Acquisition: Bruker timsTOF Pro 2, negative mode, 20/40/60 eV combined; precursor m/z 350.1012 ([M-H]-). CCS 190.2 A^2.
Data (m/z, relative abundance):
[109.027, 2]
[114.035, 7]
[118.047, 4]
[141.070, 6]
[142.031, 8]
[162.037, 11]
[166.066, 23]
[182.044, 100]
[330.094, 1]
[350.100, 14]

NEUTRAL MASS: 351.1082
PRECURSOR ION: C18H15F3NO3-
FRAGMENTS: 182.044 C6H7F3NO2-, 166.066 C12H8N-, 162.037 C6H6F2NO2-
FORMULA: C18H16F3NO3
RDBE: 10
GROUPS: carboxylic acid; amide; benzene ring; pyrrolidine; trifluoromethyl
SMILES: O=C(O)C1CN(C(=O)Cc2ccc3ccccc3c2)CC1C(F)(F)F
